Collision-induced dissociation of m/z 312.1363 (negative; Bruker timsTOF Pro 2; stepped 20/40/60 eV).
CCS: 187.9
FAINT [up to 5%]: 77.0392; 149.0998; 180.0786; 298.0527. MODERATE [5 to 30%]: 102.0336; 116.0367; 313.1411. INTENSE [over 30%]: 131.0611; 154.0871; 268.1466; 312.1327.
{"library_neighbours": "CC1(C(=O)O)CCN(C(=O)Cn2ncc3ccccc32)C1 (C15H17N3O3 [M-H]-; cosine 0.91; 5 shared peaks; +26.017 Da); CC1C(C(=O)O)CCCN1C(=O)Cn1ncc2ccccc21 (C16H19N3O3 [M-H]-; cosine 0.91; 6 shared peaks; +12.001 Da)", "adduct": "[M-H]-", "candidate_formulas": "C10H19N9OS (+0.8 ppm), C15H24NO4P (-2.3 ppm), C17H19N3O3 (+3.0 ppm), C11H21F2N3O5 (-4.3 ppm), C9H23N5O5S (+5.1 ppm); 35 CHNOPSFCl formulas within 10 ppm", "formula": "C17H19N3O3", "precursor_ion": "C17H18N3O3-", "fragments": "268.1466 C16H18N3O-; 154.0871 C8H12NO2-; 131.0611 C8H7N2-", "neutral_losses": "CO2 (carbon dioxide) to 268.1466", "groups": "carboxylic acid; amide; benzene ring; pyrrolidine; pyrazole", "smiles": "O=C(O)C1CN(C(=O)Cn2ncc3ccccc32)CC1C1CC1"}
